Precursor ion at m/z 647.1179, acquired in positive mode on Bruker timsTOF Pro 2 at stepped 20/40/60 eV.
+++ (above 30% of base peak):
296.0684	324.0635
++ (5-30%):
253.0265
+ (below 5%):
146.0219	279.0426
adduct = [2M+H]+
formula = C11H12F3N3O3S
